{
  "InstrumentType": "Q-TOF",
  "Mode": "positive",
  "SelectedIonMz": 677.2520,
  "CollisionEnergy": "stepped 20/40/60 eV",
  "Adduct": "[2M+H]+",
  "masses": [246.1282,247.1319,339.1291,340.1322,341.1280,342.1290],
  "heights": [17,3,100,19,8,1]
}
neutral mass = 338.1213
formula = C15H19FN4O2S
